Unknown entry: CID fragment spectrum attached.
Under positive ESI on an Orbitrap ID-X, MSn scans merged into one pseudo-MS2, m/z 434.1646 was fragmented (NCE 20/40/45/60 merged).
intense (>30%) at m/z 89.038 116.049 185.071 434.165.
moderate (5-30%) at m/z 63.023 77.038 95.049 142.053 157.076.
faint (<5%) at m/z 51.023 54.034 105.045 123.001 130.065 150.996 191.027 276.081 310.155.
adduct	[M+H]+
formula	C23H23N5O2S
smiles	Cn1nc(-c2ccccc2)cc1C(=O)N1CCCC(Cc2nc(-c3ccsc3)no2)C1
